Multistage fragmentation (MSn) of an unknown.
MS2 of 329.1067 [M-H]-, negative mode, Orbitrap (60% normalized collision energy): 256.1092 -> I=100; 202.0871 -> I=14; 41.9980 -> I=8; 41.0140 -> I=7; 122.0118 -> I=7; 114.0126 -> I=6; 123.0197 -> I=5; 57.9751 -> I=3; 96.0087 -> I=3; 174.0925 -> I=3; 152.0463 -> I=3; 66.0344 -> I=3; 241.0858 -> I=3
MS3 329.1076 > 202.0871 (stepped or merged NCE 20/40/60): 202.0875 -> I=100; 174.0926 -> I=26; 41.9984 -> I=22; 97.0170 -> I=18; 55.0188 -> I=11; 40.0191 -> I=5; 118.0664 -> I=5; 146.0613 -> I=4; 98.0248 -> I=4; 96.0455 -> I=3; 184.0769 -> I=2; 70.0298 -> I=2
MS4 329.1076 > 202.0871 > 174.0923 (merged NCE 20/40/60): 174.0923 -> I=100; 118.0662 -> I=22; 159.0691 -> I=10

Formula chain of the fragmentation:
C16H17N4O2S- -(C4H5N3S)-> C12H12NO2- -(CO)-> C11H12NO-
1. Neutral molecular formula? C16H18N4O2S
2. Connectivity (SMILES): Cc1nnc(NC(=O)C2CC(=O)N(C(C)c3ccccc3)C2)s1
